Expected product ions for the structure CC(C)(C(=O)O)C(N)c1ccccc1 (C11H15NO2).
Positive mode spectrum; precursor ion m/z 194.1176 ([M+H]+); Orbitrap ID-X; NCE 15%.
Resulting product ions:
| M/Z | Abund [%] |
| ---: | ---: |
| 58.065 | 26 |
| 59.049 | 8 |
| 91.054 | 100 |
| 119.049 | 4 |
| 121.065 | 4 |
| 131.085 | 2 |
| 148.112 | 2 |
| 159.080 | 5 |
| 177.091 | 7 |
| 194.117 | 64 |
